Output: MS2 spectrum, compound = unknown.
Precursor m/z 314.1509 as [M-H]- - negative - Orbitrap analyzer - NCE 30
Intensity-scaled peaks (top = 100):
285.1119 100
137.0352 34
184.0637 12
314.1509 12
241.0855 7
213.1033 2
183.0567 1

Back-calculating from [M-H]-, 314.1509 + 1.0073 yields a neutral mass of 315.1582 Da.
5 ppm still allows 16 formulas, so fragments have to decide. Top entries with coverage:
C17H21N3O3 -0.4 ppm, 100%
C9H25N5O5S +1.7 ppm, 78%
C12H22ClN7O +2.3 ppm, 91%
C11H22N7O2P +2.9 ppm, 99%
C14H22FN3O4 -4.0 ppm, 86%
Given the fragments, C17H21N3O3 is the most plausible formula (-0.4 ppm; RDBE 9).
Assigned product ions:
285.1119 C15H15N3O3-, loss of C2H5
184.0637 C11H8N2O-, loss of C6H12NO2
Product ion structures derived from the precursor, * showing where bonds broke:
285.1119 *Oc1ccc(Nc2ncccc2C(=O)NCC(C)O)cc1
184.0637 *Oc1ccc(Nc2ncccc2*)cc1
In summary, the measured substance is CCOc1ccc(Nc2ncccc2C(=O)NCC(C)O)cc1, of composition C17H21N3O3.
